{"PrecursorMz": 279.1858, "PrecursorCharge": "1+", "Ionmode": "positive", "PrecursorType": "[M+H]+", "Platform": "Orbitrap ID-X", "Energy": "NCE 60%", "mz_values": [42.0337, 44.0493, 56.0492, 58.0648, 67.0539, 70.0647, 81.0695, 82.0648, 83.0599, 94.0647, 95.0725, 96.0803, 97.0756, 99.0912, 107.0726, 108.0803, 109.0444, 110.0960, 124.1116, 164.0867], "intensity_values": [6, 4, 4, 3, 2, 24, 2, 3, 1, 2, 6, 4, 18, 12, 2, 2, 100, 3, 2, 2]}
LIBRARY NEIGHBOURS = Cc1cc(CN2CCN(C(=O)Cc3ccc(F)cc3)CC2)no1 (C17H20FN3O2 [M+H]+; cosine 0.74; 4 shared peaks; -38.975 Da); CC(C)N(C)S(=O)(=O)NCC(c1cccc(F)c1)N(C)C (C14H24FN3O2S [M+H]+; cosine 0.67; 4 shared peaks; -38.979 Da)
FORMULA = C16H23FN2O
PRECURSOR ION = C16H24FN2O+
FRAGMENTS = 109.0444 C7H6F+; 97.0756 C5H9N2+; 70.0647 C4H8N+
DIAGNOSTIC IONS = 109.0444 = fluorobenzyl
RDBE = 6
SMILES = OC(CN1CCN(Cc2ccccc2F)CC1)C1CC1
